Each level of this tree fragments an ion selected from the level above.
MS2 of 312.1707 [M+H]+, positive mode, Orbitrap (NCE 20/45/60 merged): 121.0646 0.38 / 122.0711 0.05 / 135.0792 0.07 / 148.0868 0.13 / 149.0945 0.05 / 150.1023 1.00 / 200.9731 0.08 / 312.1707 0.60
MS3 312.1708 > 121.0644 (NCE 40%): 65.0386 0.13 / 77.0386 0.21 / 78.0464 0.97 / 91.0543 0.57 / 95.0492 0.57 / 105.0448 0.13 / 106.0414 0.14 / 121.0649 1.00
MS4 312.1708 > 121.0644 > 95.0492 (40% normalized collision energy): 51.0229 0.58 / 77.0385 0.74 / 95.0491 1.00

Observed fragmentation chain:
C18H22N3O2+ -(C10H13N3O)-> C8H9O+ -(C2H2)-> C6H7O+
formula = C18H21N3O2
smiles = COc1ccc(CCC(=O)N2CCNc3ncc(C)cc32)cc1
name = 3-(4-methoxyphenyl)-1-{7-methyl-1H,2H,3H,4H-pyrido[2,3-b]pyrazin-1-yl}propan-1-one
